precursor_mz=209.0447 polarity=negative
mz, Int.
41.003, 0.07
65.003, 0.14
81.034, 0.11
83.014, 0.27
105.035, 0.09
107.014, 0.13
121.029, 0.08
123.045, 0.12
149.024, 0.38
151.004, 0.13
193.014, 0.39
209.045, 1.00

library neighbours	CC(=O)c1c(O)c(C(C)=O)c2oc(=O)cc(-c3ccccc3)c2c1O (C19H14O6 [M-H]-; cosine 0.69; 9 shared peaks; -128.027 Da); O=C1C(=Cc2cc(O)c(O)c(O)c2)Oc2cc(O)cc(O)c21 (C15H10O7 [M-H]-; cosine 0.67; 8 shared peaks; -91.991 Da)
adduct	[M-H]-
formula	C10H10O5
fragments	193.014 C9H5O5-; 151.004 C7H3O4-; 149.024 C8H5O3-; 123.045 C7H7O2-; 107.014 C6H3O2-
smiles	c1(C(C)=O)c(O)cc(O)c(C(C)=O)c1O
name	2,4-Diacetylphloroglucinol
main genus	Pseudomonas
instrument	Orbitrap ID-X, MSn scans merged into one pseudo-MS2
collision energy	NCE 20/40/45/60 merged
